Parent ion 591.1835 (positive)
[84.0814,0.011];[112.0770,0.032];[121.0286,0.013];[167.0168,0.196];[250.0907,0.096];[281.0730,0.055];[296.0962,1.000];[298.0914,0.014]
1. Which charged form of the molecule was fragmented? [2M+H]+
2. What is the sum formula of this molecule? C14H17NO4S
3. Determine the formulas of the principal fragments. 296.0962 C14H18NO4S+, 250.0907 C13H16NO2S+, 167.0168 C8H7O2S+, 112.0770 C6H10NO+
4. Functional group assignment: carboxylic acid, amide, benzene ring, pyrrolidine
5. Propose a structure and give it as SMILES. CS(=O)c1ccc(C(=O)N2CCC(C)(C(=O)O)C2)cc1
6. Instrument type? Bruker timsTOF Pro 2
7. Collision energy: 40 eV
8. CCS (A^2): 223.9
